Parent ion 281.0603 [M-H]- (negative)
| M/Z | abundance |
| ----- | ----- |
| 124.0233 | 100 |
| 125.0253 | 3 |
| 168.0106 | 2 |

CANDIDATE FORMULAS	C12H14N2O4S (+0.5 ppm), C17H11FO3 (-5.8 ppm), C10H13F3N2O2S (+9.2 ppm); 46 CHNOPSFCl formulas within 10 ppm
FORMULA	C12H14N2O4S
FRAGMENTS	124.0233 C6H6NS-
SMILES	O=C(O)C1COCCN1C(=O)c1csc(C2CC2)n1
INSTRUMENT	Bruker timsTOF Pro 2
COLLISION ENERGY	40 eV
CCS	169.0
